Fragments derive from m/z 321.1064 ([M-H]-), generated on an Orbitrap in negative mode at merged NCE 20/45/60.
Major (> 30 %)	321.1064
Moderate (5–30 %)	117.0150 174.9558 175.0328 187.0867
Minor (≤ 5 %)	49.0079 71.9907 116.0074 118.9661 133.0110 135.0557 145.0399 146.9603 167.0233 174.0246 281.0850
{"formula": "C19H18N2OS", "smiles": "CCC(C(=O)Nc1nc(-c2ccccc2)cs1)c1ccccc1"}
